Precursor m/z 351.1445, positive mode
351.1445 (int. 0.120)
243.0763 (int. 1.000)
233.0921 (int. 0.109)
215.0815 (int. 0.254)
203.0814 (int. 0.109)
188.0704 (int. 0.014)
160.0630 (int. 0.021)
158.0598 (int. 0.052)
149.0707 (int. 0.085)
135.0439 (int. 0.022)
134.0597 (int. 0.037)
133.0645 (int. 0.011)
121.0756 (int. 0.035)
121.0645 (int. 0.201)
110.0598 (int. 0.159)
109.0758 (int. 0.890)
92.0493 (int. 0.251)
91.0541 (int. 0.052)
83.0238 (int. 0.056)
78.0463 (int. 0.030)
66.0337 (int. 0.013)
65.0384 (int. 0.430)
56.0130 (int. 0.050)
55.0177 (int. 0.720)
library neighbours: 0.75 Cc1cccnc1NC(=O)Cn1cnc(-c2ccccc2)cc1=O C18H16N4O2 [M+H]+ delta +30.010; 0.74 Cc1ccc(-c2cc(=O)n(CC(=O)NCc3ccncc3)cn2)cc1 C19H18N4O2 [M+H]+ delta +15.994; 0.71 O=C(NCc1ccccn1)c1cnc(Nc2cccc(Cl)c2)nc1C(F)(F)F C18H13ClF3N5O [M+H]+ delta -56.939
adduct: [M+H]+
neutral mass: 350.1379
formula: C19H18N4O3
precursor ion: C19H19N4O3+
fragments: 243.0763 C13H11N2O3+; 109.0758 C6H9N2+; 65.0384 C5H5+
smiles: COc1ccc(-c2cc(=O)n(CC(=O)Nc3cccc(C)n3)cn2)cc1
instrument: Orbitrap ID-X, MSn scans merged into one pseudo-MS2
collision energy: NCE 20/30/40/60 merged
